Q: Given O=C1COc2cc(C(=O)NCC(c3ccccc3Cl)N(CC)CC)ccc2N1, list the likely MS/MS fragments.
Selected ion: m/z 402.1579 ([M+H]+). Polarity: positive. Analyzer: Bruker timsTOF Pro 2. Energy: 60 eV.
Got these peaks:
(65.0391 25) = C5H5+; (78.0343 26) = C5H4N+; (92.0503 123) = C6H6N+; (105.0344 38) = C7H5O+; (106.0295 144) = C6H4NO+; (120.0454 108) = C7H6NO+; (148.0403 538) = C8H6NO2+; (176.0350 1000) = C9H6NO3+
Ion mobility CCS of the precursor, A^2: 199.2
